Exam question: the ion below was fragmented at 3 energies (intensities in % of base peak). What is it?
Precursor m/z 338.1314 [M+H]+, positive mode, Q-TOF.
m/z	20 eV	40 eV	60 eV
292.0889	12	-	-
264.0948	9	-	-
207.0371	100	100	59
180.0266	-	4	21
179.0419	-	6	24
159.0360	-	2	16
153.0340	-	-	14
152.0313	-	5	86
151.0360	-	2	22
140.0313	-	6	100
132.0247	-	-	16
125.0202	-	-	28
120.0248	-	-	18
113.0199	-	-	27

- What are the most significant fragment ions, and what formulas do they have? 292.0889 C14H12F2N3O2+; 207.0371 C10H5F2N2O+; 179.0419 C9H5F2N2+; 113.0199 C6H3F2+
- MolecularFormula: C16H17F2N3O3
- SMILES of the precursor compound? CCOC(=O)C(C)N(C)C(=O)c1cnn(-c2ccc(F)cc2F)c1
